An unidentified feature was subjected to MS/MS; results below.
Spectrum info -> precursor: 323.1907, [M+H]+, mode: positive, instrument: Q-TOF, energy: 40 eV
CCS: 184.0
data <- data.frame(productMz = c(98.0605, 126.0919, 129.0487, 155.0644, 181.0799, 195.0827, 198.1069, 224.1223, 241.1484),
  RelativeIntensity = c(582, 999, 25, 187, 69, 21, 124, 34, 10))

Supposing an [M+H]+ ion, M works out to 323.1907 - 1.0073 = 322.1834 Da.
Of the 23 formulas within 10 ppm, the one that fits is C16H26N4OS (+2.1 ppm, RDBE 6).
Interpretation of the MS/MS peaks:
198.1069 C9H16N3S+, loss of C7H11NO
181.0799 C9H13N2S+, loss of C7H14N2O
155.0644 C7H11N2S+, loss of C9H16N2O
126.0919 C7H12NO+, loss of C9H15N3S
98.0605 C5H8NO+, loss of C11H19N3S
Fragment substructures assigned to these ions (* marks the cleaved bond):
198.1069 *N1CCN(c2nc(C)c(C)s2)CC1
181.0799 *CCN(CC*)c1nc(C)c(C)s1
126.0919 *CCNC(=O)C1CCC1
98.0605 *NC(=O)C1CCC1
All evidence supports C16H26N4OS with the connectivity C1CCC1C(=O)NCCN1CCN(c2nc(C)c(C)s2)CC1.
